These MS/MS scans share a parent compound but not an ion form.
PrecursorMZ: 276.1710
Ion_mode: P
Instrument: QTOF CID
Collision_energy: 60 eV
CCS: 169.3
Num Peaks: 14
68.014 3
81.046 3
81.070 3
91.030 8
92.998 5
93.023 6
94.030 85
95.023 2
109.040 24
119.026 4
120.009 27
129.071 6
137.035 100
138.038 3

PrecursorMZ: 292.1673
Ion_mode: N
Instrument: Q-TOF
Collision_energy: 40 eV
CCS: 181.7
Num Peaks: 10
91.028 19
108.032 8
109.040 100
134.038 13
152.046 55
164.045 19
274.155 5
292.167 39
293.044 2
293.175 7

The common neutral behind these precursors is 293.1743 from 276.1710 as [M+H-H2O]+; 293.1746 from 292.1673 as [M-H]-.
Which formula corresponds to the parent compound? C15H23N3O3. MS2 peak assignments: from the [M+H-H2O]+ precursor, 137.035 C6H5N2O2+, 120.009 C6H2NO2+, 109.040 C5H5N2O+, 94.030 C5H4NO+, 91.030 C5H3N2+. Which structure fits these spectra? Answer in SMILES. CC(C)(CNC(=O)c1cc(C(N)=O)c[nH]1)C1(O)CCCC1.
